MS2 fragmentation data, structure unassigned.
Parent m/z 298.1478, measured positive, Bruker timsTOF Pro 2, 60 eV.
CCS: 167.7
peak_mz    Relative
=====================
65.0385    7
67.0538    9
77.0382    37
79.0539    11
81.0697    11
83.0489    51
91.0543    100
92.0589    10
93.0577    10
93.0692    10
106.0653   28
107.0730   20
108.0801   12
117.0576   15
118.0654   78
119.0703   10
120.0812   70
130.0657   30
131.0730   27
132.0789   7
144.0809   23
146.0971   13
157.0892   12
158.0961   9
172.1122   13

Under [M+H]+, neutral M equals 298.1478 - 1.0073 = 297.1405 Da.
Candidate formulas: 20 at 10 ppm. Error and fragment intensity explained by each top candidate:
C15H21ClFN3 -0.9 ppm, 97%
C15H23NO3S +2.2 ppm, 98%
C16H16FN5 +5.2 ppm, 97%
C15H20FNO4 +9.7 ppm, 98%
On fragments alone C15H23NO3S and C15H20FNO4 are a draw. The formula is C15H23NO3S (+2.2 ppm, RDBE 5).
The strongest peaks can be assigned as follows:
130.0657 C9H8N+, loss of C6H16O3S
120.0812 C8H10N+, loss of C7H14O3S
118.0654 C8H8N+, loss of C7H16O3S
106.0653 C7H8N+, loss of C8H16O3S
91.0543 C7H7+, loss of C8H17NO3S; benzyl/tropylium
83.0489 C5H7O+, loss of C10H17NO2S
77.0382 C6H5+, loss of C9H19NO3S; phenyl
For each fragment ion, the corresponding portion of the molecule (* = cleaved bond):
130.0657 *CCNc1ccccc1C*
91.0543 *Cc1ccccc1*
83.0489 *C1CCOCC1
77.0382 *c1ccccc1*
Solution: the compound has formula C15H23NO3S and SMILES CS(=O)(=O)Cc1ccccc1NCCC1CCOCC1.
